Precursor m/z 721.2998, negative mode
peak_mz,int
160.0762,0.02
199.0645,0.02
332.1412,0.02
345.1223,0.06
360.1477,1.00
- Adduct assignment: [2M-H]-
- What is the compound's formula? C20H19N5O2
- RDB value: 14
- Structure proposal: Cc1n[nH]c(-c2ccc(NC(=O)c3ccc4c(c3)C(C)(C)C(=O)N4)cc2)n1
- MS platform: Bruker timsTOF Pro 2
- CE: 60 eV
- CCS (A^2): 273.3
